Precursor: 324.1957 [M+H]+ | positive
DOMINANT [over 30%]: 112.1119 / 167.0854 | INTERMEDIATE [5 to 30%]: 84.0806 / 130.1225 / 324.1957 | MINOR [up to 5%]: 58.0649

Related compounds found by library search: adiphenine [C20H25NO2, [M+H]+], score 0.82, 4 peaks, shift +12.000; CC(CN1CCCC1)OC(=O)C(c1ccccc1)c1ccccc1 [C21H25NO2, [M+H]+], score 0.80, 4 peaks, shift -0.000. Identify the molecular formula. C21H25NO2. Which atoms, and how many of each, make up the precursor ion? C21H26NO2+. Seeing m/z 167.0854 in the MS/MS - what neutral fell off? C8H15NO2. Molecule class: Diphenylmethanes. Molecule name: piperidolate. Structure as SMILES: C1C(OC(=O)C(c2ccccc2)c2ccccc2)CCCN1CC. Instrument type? Orbitrap ID-X. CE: 30% (normalized).
